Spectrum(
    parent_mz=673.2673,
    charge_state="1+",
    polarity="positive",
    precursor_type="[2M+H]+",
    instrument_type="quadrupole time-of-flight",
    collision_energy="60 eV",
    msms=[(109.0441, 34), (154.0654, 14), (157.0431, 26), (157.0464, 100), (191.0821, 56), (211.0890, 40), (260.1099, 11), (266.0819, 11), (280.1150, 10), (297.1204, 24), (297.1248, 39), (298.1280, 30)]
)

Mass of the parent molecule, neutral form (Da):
336.1285
Which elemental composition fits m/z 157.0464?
C8H7F2O+
Identify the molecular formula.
C17H18F2N2O3
Any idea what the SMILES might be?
CNC(=O)c1ccc(OC)c(NCc2ccccc2OC(F)F)c1
